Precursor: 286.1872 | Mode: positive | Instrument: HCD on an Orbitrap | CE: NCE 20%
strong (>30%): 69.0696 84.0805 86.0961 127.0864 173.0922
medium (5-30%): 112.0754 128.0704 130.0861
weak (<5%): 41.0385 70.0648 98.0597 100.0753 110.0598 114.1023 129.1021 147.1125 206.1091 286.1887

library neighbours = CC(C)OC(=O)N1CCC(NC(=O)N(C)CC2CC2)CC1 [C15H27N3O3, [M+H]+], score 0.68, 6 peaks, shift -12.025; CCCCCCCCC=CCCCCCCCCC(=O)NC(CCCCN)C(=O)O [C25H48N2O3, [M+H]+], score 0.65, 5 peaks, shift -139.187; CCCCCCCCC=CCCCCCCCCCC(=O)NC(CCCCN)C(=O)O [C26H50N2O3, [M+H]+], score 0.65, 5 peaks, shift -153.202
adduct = [M+H]+
formula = C12H23N5O3
groups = carboxylic acid, primary amine, urea
smiles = N1=NC1(C)CCCNC(=O)NCCCCC(N)C(=O)O
name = DiZPK
